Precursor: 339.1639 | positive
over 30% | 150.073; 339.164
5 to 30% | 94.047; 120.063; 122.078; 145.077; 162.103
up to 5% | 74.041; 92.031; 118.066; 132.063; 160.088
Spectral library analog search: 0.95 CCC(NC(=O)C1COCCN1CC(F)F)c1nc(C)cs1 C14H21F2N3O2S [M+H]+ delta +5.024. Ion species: [M+H]+. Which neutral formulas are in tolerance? C15H25ClF2N2O2 (-1.9 ppm), C11H26N6O2S2 (+2.2 ppm), C16H20F2N4O2 (+3.5 ppm), C13H27ClN4O2S (+6.8 ppm); 43 CHNOPSFCl formulas within 10 ppm. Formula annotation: C16H20F2N4O2. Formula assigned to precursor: C16H21F2N4O2+. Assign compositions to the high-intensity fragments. 150.073 C6H10F2NO+; 145.077 C6H10FN2O+; 122.078 C5H10F2N+. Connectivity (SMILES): FC(F)CN1CCOCC1C(=O)NCc1nc2cc(C)ccc2[nH]1. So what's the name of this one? 4-(2,2-difluoroethyl)-N-[(5-methyl-1H-1,3-benzodiazol-2-yl)methyl]morpholine-3-carboxamide. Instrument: Bruker timsTOF Pro 2. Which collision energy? stepped 20/40/60 eV. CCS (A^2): 178.4.
